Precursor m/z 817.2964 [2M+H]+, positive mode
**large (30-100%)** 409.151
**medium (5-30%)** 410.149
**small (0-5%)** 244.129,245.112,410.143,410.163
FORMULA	C21H20N4O5
NAME	N-(4-{2-[(furan-3-yl)formamido]propanamido}-2-methoxyphenyl)pyridine-3-carboxamide
SMILES	COc1cc(NC(=O)C(C)NC(=O)c2ccoc2)ccc1NC(=O)c1cccnc1
INSTRUMENT	Bruker timsTOF Pro 2
COLLISION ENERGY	20 eV
CCS	280.0
